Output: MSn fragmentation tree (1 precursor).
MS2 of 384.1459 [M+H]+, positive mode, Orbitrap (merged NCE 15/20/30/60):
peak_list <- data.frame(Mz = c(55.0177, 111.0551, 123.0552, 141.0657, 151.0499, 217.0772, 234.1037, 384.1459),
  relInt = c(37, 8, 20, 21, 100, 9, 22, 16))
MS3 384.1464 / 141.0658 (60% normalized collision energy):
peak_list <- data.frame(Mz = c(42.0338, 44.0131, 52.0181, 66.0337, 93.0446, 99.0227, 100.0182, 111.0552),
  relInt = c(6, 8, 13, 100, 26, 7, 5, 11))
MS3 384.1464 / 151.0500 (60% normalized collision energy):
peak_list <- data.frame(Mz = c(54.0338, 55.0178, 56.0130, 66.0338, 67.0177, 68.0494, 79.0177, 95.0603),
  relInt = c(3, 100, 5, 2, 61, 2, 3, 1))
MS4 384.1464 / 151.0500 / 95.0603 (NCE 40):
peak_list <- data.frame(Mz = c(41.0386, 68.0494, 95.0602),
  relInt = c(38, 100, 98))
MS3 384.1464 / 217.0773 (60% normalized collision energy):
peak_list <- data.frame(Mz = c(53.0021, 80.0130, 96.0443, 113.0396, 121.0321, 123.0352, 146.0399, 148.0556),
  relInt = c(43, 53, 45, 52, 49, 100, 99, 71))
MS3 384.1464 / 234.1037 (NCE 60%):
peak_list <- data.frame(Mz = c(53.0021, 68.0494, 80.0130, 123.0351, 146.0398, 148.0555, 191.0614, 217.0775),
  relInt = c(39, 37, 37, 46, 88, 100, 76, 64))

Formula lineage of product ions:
C19H19FN5O3+, minus C12H12FN3O gives C7H7N2O2+, minus C2O2 gives C5H7N2+
C19H19FN5O3+, minus C7H9N3O2 gives C12H10FN2O+
C19H19FN5O3+, minus C7H6N2O2 gives C12H13FN3O+
Top-ranked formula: C19H18FN5O3. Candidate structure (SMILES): Cc1cc(=O)n(CC(=O)NCCn2nc(-c3ccc(F)cc3)ccc2=O)cn1.
